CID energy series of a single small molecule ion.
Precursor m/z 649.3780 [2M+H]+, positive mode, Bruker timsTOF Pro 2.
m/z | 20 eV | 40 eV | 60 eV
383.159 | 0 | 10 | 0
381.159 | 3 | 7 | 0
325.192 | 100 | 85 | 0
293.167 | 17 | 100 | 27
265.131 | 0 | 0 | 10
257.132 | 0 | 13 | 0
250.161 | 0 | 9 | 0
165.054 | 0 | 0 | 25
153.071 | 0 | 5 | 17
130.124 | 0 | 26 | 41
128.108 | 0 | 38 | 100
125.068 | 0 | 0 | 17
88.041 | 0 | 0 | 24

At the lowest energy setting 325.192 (C17H26FN2O3+) is the base peak; at the highest, 128.108 (C7H14NO+) is.
Q: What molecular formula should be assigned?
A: C17H25FN2O3
Q: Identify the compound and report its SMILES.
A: CCC1(C)CN(C(=O)NCc2ccc(F)c(COC)c2)CCO1
